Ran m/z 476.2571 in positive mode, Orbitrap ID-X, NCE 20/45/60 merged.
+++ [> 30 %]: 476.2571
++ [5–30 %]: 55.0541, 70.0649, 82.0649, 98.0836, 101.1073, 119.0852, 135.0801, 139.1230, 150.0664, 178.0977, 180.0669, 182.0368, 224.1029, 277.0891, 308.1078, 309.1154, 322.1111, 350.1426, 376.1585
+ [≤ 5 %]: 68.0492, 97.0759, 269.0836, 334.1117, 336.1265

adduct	[M+H]+
formula	C26H30FN7O
precursor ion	C26H31FN7O+
fragments	376.1585 C21H19FN5O+, 119.0852 C9H11+, 82.0649 C5H8N+
rdbe	15
name	ALK2-IN-4
smiles	COc1cc2c(-c3cnn4cc(N5CCC(N6CCN(C)CC6)CC5)cnc34)ccnc2cc1F
